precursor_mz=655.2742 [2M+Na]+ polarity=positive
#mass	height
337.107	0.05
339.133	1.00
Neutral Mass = 316.1423
Formula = C17H20N2O4
Instrument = Bruker timsTOF Pro 2
Collision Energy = 20/40/60 eV combined
Ccs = 245.3
